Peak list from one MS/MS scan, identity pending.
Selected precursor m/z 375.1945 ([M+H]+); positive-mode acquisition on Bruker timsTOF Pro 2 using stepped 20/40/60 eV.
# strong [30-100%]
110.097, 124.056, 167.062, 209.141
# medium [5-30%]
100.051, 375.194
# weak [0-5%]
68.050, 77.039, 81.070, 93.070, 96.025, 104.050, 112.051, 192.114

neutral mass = 374.1867
precursor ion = C18H24FN6O2+
fragments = 167.062 C8H8FN2O+; 124.056 C7H7FN+; 110.097 C7H12N+; 100.051 C3H6N3O+
formula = C18H23FN6O2
rdbe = 10
groups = urea, pyridine, pyrrolidine, aryl fluoride
smiles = Cn1c(C2C(C3CC3)CCN2C(=O)NCCc2ncccc2F)n[nH]c1=O
